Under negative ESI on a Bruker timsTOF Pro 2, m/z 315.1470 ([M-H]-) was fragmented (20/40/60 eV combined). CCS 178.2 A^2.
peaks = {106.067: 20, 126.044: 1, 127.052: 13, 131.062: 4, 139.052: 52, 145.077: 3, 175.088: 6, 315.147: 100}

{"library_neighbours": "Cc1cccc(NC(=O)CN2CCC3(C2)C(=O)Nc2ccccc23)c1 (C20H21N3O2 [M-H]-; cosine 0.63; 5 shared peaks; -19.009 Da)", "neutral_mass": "316.1535", "candidate_formulas": "C10H26Cl2N6O (-0.8 ppm), C16H20N4O3 (+2.3 ppm), C8H25ClN8OS (-5.6 ppm), C13H26F2O4S (+7.2 ppm), C9H25FN6OS2 (+8.7 ppm); 36 CHNOPSFCl formulas within 10 ppm", "formula": "C16H20N4O3", "smiles": "c1(C2CC2)[nH]ccc1C(=O)N1CCN2C(=O)N(CC)C(=O)C2C1"}
